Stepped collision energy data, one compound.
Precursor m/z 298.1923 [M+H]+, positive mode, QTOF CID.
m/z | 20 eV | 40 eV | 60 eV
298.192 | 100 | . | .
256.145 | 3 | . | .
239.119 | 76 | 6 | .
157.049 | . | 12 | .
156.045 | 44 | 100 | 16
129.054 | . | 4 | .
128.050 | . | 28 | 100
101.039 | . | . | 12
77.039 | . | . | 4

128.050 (C9H6N+) becomes the base peak at high energy, while 298.192 (C18H24N3O+) holds that role at low energy.
- Base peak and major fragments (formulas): 239.119 C15H15N2O+; 156.045 C10H6NO+; 128.050 C9H6N+
- Composition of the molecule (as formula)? C18H23N3O
- In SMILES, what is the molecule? c12cccnc1cc(C(=O)N1CCCC(NC(C)C)C1)cc2
